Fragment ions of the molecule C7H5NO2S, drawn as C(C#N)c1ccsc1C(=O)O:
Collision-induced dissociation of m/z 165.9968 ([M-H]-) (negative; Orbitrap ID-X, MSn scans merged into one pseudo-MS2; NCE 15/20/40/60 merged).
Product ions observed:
(122.0066,100)[C6H4NS-] (50.0034,6) (76.0190,5) (94.9959,2)[C5H3S-]
